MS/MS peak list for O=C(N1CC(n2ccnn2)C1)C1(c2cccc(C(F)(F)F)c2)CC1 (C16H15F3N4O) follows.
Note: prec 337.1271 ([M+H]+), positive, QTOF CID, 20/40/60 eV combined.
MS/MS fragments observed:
m/z (Th): 115.0549 116.0625 145.0458 164.0436 165.0520 185.0579 213.0526 268.0951 317.1213 337.1276
height: 7 13 15 11 72 100 56 10 16 14
annotation: - - - - - [C10H8F3+] [C11H8F3O+] [C14H13F3NO+] [C16H15F2N4O+] [C16H16F3N4O+]
Ion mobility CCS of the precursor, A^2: 174.7
